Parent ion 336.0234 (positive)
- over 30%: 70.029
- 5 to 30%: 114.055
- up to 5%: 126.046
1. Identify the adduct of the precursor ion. [M+H]+
2. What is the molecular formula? C15H14BrNO3
3. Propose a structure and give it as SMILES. O=C(Oc1ccc(Br)c2ccccc12)N1CCOCC1
4. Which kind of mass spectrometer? Bruker timsTOF Pro 2
5. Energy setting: 60 eV
6. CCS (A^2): 166.0
